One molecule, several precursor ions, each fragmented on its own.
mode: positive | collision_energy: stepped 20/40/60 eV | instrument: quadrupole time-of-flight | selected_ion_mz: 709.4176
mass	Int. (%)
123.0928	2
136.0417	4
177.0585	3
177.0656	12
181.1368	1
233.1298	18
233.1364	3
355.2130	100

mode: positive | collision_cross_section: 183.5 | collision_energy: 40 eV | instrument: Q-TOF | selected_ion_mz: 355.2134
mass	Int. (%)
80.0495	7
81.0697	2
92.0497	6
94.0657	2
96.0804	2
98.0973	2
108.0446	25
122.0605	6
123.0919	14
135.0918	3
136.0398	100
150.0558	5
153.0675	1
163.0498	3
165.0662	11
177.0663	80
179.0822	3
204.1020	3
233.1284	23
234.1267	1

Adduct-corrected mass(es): 354.2052 from 709.4176 as [2M+H]+, 354.2061 from 355.2134 as [M+H]+.
Formula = C20H26N4O2
Fragments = from the [M+H]+ precursor, 233.1284 C13H17N2O2+, 177.0663 C9H9N2O2+, 136.0398 C7H6NO2+, 123.0919 C7H11N2+, 108.0446 C6H6NO+
Smiles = Cc1cc(C(=O)N2CCCC(N(C)Cc3ccccn3)CC2)cc(O)n1
